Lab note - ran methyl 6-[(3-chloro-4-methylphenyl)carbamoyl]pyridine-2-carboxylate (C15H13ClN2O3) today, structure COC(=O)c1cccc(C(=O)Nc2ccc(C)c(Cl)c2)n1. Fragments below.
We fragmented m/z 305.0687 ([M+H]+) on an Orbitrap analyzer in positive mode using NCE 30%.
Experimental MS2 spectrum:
122.023 4
140.034 80
182.044 20
219.032 14
245.047 14
273.043 5
287.058 100
305.069 5
